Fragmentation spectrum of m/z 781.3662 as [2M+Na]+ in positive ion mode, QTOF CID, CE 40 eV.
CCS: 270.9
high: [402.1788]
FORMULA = C22H25N3O3
PRECURSOR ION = C44H50N6NaO6+
